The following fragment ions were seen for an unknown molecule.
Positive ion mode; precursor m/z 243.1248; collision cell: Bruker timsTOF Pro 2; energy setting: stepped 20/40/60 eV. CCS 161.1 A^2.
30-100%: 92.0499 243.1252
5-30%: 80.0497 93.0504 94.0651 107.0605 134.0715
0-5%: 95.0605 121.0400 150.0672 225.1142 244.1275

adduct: [M+H]+
formula: C13H14N4O
name: N,5-dimethyl-N-[(pyridin-3-yl)methyl]pyrazine-2-carboxamide
smiles: Cc1cnc(C(=O)N(C)Cc2cccnc2)cn1
